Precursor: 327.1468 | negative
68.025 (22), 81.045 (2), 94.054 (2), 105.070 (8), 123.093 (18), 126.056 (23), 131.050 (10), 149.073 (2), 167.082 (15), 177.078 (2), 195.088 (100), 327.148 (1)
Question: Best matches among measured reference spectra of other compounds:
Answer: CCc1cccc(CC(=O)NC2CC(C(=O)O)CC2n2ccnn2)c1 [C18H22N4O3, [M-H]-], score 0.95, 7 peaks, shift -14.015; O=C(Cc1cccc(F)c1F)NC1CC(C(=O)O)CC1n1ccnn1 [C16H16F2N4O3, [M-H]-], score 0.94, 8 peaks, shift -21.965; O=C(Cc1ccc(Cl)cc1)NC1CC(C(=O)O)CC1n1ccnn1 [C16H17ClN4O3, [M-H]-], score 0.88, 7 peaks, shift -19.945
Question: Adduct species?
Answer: [M-H]-
Question: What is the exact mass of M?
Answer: 328.1535
Question: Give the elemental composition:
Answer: C17H20N4O3
Question: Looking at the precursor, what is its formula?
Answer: C17H19N4O3-
Question: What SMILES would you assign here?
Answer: C1(NC(=O)Cc2ccccc2C)CC(C(=O)O)CC1n1ccnn1
Question: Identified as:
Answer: (3R,4S)-3-[2-(2-methylphenyl)acetamido]-4-(1H-1,2,3-triazol-1-yl)cyclopentane-1-carboxylic acid
Question: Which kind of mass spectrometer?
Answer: Bruker timsTOF Pro 2
Question: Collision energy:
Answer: 40 eV
Question: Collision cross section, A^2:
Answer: 175.2
